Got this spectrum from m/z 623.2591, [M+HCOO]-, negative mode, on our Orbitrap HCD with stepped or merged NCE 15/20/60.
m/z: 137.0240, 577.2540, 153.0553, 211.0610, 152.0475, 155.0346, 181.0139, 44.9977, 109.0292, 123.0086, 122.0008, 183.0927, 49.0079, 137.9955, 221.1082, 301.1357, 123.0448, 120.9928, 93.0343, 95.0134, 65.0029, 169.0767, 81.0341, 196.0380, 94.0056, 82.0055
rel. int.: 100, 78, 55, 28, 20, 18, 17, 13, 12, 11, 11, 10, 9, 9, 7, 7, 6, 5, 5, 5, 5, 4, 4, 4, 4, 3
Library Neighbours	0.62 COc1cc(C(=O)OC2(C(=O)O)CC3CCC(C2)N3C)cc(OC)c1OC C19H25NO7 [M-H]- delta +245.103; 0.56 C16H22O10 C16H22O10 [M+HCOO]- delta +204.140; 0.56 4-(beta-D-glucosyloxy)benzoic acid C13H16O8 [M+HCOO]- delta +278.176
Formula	C32H38N2O8
Fragments	577.2540 C32H37N2O8-, 211.0610 C10H11O5-, 155.0346 C7H7O4-, 153.0553 C8H9O3-, 152.0475 C8H8O3-
Smiles	O(C(=O)c1cc(OC)c(OC)c(OC)c1)C1CC2CN3CCc4c([nH]c5ccccc45)C3CC2C(C(=O)OC)C1OC
Name	Deserpidine
Main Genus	Rauvolfia
